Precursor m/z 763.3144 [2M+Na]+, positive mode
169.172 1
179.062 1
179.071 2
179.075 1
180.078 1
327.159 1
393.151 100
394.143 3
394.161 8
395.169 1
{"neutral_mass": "370.1617", "formula": "C17H21F3N4O2", "smiles": "C1CC(C(F)(F)F)CCN1C(=O)CCc1c(C)nc2cc(O)nn2c1C", "name": "3-{2-hydroxy-5,7-dimethylpyrazolo[1,5-a]pyrimidin-6-yl}-1-[4-(trifluoromethyl)piperidin-1-yl]propan-1-one", "instrument": "Bruker timsTOF Pro 2", "collision_energy": "20/40/60 eV combined", "ccs": "265.6"}
